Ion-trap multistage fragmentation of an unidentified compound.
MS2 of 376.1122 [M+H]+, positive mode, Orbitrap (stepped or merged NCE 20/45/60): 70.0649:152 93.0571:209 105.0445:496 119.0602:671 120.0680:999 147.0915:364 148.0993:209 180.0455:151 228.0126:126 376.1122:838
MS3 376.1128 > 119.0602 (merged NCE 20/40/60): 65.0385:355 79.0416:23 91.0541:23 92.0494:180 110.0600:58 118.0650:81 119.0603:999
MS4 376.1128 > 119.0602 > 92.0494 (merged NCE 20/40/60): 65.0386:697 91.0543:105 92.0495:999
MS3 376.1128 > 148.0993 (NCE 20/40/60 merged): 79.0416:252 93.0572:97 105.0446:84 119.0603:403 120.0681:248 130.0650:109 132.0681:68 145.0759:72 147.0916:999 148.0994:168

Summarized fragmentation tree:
C18H19FN3O3S+ -(C11H12FNO3S)-> C7H7N2+ -(CHN)-> C6H6N+
C18H19FN3O3S+ -(C9H7FNO3S)-> C9H12N2+
formula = C18H18FN3O3S
smiles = O=C1CCc2cc(S(=O)(=O)N3CCCC3c3cccnc3)c(F)cc2N1
name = 7-fluoro-6-{[2-(pyridin-3-yl)pyrrolidin-1-yl]sulfonyl}-1,2,3,4-tetrahydroquinolin-2-one
